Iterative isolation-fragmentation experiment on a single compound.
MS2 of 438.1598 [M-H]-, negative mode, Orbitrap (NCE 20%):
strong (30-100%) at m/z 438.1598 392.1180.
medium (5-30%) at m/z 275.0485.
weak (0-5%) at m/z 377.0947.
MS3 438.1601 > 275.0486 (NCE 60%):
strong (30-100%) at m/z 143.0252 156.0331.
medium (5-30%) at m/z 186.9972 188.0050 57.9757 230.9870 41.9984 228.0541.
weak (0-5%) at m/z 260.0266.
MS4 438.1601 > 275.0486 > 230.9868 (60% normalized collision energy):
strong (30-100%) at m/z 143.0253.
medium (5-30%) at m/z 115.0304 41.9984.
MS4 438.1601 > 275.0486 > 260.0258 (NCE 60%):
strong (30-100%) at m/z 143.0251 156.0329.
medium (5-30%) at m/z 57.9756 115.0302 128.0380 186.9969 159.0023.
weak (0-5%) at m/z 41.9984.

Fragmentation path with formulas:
C22H24N5O3S- -(C9H13N3)-> C13H11N2O3S- -(C3H8)-> C10H3N2O3S-
C22H24N5O3S- -(C9H13N3)-> C13H11N2O3S- -(CH3)-> C12H8N2O3S-
Neutral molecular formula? C22H25N5O3S
Annotated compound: ETHYL 5-METHOXY-3-{[4-(PYRIDIN-2-YL)PIPERAZINE-1-CARBOTHIOYL]AMINO}-1H-INDOLE-2-CARBOXYLATE
Connectivity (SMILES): CCOC(=O)c1[nH]c2ccc(OC)cc2c1NC(=S)N1CCN(c2ccccn2)CC1
